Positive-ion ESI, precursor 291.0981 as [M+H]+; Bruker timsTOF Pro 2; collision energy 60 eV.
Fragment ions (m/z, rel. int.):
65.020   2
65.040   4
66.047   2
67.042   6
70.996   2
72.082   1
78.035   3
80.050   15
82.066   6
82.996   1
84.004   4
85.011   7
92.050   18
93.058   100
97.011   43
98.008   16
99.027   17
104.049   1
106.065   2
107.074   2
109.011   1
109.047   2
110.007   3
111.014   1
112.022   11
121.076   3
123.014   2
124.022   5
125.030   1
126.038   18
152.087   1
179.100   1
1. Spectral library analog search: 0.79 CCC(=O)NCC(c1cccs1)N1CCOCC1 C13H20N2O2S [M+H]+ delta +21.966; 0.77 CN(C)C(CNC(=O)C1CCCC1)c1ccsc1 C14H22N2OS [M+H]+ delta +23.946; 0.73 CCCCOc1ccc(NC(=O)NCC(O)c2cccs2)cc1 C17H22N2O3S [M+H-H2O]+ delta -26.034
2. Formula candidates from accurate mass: C20H12F2 (+0.4 ppm), C12H16F2N2O2S (+2.6 ppm), C7H12ClFN10 (-3.7 ppm), C9H15ClN6O3 (+4.9 ppm); 44 CHNOPSFCl formulas within 10 ppm
3. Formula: C12H16F2N2O2S
4. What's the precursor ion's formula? C12H17F2N2O2S+
5. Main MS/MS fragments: 126.038 C6H8NS+, 112.022 C5H6NS+, 97.011 C5H5S+, 93.058 C6H7N+, 92.050 C6H6N+, 85.011 C4H5S+, 82.066 C5H8N+, 67.042 C4H5N+
6. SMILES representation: O=C1CN(CCOCC(F)F)CCN1c1cccs1
